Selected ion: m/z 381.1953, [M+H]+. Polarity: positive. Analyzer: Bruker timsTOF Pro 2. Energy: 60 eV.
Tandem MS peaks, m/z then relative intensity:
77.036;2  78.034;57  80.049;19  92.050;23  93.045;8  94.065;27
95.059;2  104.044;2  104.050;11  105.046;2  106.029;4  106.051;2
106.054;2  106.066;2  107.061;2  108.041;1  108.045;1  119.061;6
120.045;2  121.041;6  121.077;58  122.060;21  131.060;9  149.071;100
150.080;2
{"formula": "C18H28N4O3S", "smiles": "CN(C)c1ncccc1C(=O)N1CCCC(S(=O)(=O)NC2CCCC2)C1"}
